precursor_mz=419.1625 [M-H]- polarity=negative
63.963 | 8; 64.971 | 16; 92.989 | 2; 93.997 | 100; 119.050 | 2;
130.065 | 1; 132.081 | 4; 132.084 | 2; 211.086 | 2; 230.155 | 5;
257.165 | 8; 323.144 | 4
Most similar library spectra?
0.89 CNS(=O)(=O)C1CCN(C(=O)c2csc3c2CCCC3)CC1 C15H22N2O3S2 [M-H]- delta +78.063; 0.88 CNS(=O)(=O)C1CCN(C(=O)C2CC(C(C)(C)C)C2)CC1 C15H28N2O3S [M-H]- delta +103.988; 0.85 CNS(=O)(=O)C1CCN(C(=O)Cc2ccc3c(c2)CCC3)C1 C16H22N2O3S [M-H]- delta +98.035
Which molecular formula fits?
C19H27F3N2O3S
Canonical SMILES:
CNS(=O)(=O)c1cc(C(=O)N(CCC(F)(F)F)C2CCCCC2)cc(C)c1C
Which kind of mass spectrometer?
Bruker timsTOF Pro 2
Which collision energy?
60 eV
CCS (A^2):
199.1
